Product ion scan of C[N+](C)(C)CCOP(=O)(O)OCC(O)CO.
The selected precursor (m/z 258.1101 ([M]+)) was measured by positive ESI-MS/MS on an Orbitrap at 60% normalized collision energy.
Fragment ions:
184.0734:139[C5H15NO4P+] 124.9996:945[C2H6O4P+] 104.1068:936[C5H14NO+] 98.9840:365[H4O4P+] 86.0962:999[C5H12N+] 71.0728:255[C4H9N+] 60.0806:555[C3H10N+] 58.0650:41[C3H8N+] 57.0334:21[C3H5O+] 56.0494:26[C3H6N+] 45.0334:271[C2H5O+] 44.0494:37[C2H6N+]
